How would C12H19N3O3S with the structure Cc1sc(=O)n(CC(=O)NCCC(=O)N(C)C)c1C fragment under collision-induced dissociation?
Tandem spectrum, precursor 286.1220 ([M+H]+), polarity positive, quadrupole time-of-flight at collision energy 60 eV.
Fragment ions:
strong (>30%): 114.0380 87.0267
medium (5-30%): 142.0328
weak (<5%): 85.0109 72.0446
Ion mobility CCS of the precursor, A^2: 164.1
